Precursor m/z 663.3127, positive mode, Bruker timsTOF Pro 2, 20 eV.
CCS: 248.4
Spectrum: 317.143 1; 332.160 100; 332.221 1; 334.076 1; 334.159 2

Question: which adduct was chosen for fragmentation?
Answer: [2M+H]+
Question: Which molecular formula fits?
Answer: C17H21N3O4
Question: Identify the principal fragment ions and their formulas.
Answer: 332.160 C17H22N3O4+
